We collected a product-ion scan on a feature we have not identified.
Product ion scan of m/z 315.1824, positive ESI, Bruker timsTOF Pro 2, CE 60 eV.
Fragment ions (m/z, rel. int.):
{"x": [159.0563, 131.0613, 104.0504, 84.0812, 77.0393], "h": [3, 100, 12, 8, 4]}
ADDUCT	[M+H]+
NEUTRAL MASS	314.1743
DIAGNOSTIC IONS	84.0812 = tetrahydropyridinium (piperidine type), 77.0393 = phenyl
FORMULA	C17H22N4O2
RDBE	9
SMILES	n1(CC(=O)N2CCCC(N(C)C)C2)c(=O)cnc2ccccc21
